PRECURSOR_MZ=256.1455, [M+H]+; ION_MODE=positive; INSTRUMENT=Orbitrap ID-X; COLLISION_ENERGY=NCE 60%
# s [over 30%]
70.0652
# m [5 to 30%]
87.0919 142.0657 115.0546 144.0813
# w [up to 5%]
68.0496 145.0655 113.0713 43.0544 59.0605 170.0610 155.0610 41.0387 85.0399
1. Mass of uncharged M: 255.1372
2. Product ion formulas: 142.0657 C10H8N+, 87.0919 C4H11N2+, 70.0652 C4H8N+
3. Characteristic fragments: 70.0652 = pyrrolinium (proline/pyrrolidine immonium)
4. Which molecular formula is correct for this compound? C15H17N3O
5. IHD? 9
6. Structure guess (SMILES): c1ccc2cccc(NC(=O)NC3CCNC3)c2c1
